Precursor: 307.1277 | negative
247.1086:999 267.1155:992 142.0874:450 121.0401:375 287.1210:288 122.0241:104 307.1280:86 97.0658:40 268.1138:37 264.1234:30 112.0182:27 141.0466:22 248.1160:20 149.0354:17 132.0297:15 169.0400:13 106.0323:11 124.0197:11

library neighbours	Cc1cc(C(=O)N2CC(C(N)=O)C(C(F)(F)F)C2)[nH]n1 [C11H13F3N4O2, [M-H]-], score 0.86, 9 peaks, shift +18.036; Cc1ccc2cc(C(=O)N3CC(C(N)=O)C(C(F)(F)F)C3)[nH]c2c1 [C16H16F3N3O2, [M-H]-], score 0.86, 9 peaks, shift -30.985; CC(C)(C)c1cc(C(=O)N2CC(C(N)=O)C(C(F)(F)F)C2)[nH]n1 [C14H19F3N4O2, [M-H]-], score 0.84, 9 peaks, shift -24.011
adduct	[M-H]-
candidate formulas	C13H19F3N2O3 (+0.6 ppm), C16H21FN2OS (-2.9 ppm), C8H20ClF3N6O (+3.4 ppm), C15H26ClFOS (-8.8 ppm); 33 CHNOPSFCl formulas within 10 ppm
formula	C13H19F3N2O3
rdbe	4
groups	amide, alcohol, pyrrolidine, trifluoromethyl
smiles	NC(=O)C1CN(C(=O)C2(O)CCCCC2)CC1C(F)(F)F
instrument	Bruker timsTOF Pro 2
collision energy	stepped 20/40/60 eV
ccs	162.8
